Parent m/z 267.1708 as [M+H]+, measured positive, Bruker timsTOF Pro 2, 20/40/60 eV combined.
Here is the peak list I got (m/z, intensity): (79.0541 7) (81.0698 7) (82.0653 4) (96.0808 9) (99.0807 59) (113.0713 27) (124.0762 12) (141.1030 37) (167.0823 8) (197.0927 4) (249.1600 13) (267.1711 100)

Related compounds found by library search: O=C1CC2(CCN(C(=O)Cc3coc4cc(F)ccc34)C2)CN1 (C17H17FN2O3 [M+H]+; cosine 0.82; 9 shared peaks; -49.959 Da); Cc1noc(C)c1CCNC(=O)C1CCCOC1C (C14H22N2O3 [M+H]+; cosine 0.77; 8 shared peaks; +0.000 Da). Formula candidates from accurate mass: C14H22N2O3 (+1.8 ppm), C12H24F2N2S (+2.6 ppm), C13H27ClO3 (-5.1 ppm), C8H23N6O2P (+5.7 ppm), C12H19FN6 (-7.5 ppm); 12 CHNOPSFCl formulas within 10 ppm. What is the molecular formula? C14H22N2O3. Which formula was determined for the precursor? C14H23N2O3+. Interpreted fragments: 249.1600 C14H21N2O2+; 167.0823 C8H11N2O2+; 141.1030 C7H13N2O+; 124.0762 C7H10NO+; 113.0713 C5H9N2O+; 99.0807 C6H11O+; 96.0808 C6H10N+; 81.0698 C6H9+. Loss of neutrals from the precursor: H2O (water) to 249.1600. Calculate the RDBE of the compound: 5. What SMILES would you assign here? CC1CC(C)C(C(=O)N2CCC3(CNC(=O)C3)C2)O1.
